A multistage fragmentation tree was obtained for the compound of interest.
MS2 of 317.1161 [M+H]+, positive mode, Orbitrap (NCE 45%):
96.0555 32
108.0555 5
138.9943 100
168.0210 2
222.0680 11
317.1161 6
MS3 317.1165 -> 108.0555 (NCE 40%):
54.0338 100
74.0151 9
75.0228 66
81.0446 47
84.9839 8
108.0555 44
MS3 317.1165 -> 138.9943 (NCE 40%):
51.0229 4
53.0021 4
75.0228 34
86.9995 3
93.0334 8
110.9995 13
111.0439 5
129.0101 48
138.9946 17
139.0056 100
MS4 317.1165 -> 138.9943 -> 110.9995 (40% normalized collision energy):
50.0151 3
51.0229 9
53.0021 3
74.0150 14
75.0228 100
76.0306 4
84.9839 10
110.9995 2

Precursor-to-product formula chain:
C16H18ClN4O+ -(C11H12ClNO)-> C5H6N3+
C16H18ClN4O+ -(C9H14N4)-> C7H4ClO+ -(CO)-> C6H4Cl+
Question: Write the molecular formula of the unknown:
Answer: C16H17ClN4O
Question: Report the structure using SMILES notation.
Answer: O=C(c1ccccc1Cl)N1CCC(Nc2ccncn2)CC1
